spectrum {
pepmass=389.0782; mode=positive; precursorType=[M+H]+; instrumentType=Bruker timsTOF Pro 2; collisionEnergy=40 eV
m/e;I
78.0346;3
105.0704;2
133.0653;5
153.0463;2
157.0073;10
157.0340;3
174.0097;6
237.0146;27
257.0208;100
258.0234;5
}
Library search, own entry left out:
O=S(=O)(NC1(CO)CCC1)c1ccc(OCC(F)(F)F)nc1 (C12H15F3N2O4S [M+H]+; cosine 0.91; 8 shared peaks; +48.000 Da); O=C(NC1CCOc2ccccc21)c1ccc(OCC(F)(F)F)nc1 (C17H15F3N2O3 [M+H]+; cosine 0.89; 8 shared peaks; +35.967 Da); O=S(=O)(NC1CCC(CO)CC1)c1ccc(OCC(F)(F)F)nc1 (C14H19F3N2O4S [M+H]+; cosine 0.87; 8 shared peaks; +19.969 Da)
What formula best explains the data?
C16H15F3N2O4S
Annotate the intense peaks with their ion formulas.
174.0097 C5H6N2O3S+, 133.0653 C9H9O+
Write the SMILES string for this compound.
C1COc2ccccc2C1NS(=O)(=O)c1ccc(OCC(F)(F)F)nc1
